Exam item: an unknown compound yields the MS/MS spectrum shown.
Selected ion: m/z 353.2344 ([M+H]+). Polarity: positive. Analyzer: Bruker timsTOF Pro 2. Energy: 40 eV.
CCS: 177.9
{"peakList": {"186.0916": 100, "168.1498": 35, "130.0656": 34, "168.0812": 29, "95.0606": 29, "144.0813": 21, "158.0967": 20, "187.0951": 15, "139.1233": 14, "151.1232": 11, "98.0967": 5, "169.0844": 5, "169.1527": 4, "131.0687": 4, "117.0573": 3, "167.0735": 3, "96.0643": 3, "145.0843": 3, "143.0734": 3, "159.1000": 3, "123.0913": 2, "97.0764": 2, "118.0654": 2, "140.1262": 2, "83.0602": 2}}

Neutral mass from [M+H]+: 353.2344 - 1.0073 = 352.2271 Da.
My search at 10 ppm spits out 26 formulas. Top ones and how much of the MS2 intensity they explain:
C18H29FN4O2 -0.9 ppm, 57%
C21H28N4O +2.3 ppm, 89%
C11H26F2N10O +3.4 ppm, 68%
The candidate C21H28N4O wins on explained fragment intensity; error +2.3 ppm, RDBE 10.
Annotated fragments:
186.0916 C12H12NO+, loss of C9H17N3
168.1498 C9H18N3+, loss of C12H11NO
168.0812 C12H10N+, loss of C9H19N3O
158.0967 C11H12N+, loss of C10H17N3O
151.1232 C9H15N2+, loss of C12H14N2O
144.0813 C10H10N+, loss of C11H19N3O
139.1233 C8H15N2+, loss of C13H14N2O
130.0656 C9H8N+, loss of C12H21N3O; indolylmethyl (quinolinium)
95.0606 C5H7N2+, loss of C16H22N2O
Which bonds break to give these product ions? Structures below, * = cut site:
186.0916 *C(=O)CCCc1c[nH]c2ccccc12
168.1498 *NCC(c1ccnn1C)C(C)C
158.0967 *CCCc1c[nH]c2ccccc12
151.1232 *CC(c1ccnn1C)C(C)C
Taken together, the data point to 4-(1H-indol-3-yl)-N-[3-methyl-2-(1-methyl-1H-pyrazol-5-yl)butyl]butanamide (C21H28N4O; CC(C)C(CNC(=O)CCCc1c[nH]c2ccccc12)c1ccnn1C).
